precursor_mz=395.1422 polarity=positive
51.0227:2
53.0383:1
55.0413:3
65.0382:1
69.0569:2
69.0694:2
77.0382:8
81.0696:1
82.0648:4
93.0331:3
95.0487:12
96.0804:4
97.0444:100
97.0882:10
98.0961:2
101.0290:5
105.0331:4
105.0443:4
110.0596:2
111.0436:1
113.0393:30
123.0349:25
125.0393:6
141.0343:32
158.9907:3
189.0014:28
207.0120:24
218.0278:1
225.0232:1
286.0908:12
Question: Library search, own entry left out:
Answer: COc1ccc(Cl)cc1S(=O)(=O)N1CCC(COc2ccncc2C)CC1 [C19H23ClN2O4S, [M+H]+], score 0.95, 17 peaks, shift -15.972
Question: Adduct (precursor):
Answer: [M+H]+
Question: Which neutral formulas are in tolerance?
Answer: C15H22N8OS2 (-2.2 ppm), C19H23FN2O4S (-3.4 ppm), C20H27O4PS (-4.7 ppm); 73 CHNOPSFCl formulas within 5 ppm
Question: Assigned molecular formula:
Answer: C19H23FN2O4S
Question: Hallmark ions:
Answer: 77.0382 = phenyl
Question: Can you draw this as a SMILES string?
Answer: COc1ccc(F)cc1S(=O)(=O)N1CCC(COc2ncccc2C)CC1
Question: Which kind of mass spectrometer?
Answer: Orbitrap ID-X
Question: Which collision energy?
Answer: NCE 60%
